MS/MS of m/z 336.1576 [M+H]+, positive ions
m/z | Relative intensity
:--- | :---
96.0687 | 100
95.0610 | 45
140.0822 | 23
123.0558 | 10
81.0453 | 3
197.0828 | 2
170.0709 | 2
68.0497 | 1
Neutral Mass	335.1495
Formula	C17H17N7O
Smiles	Cn1cncc1CC(=O)Nc1n[nH]c2c1c(-c1ccccc1)nn2C
Instrument	Bruker timsTOF Pro 2
Collision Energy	40 eV
Ccs	184.3
